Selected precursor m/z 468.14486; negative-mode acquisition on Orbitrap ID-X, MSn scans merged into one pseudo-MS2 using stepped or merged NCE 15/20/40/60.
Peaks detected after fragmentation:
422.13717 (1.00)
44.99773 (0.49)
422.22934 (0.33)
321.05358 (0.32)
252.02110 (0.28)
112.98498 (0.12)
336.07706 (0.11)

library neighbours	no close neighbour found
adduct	[M+HCOO]-
formula	C22H22ClN5O2
precursor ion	C23H23ClN5O4-
smiles	CCNC(=O)CC1N=C(c2ccc(Cl)cc2)c2cc(OC)ccc2-n2c(C)nnc21
